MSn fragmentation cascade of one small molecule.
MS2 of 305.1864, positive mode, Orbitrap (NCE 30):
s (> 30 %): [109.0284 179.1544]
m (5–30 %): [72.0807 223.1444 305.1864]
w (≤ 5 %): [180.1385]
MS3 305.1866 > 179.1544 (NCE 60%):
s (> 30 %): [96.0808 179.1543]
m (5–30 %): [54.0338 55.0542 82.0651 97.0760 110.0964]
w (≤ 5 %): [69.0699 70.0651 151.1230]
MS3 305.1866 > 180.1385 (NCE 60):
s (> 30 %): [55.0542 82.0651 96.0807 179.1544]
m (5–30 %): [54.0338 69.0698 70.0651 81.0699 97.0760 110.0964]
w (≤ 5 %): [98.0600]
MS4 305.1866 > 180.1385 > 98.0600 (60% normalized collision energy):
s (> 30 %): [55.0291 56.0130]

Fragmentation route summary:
C17H25N2O3+ -(C6H6O3)-> C11H19N2+
C17H25N2O3+ -(C6H7NO2)-> C11H18NO+ -(C6H10)-> C5H8NO+
{"adduct": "[M+H]+", "formula": "C17H24N2O3", "smiles": "c1(C)occc1C(=O)N1CCC(CC(=O)N2CCCC2)CC1"}
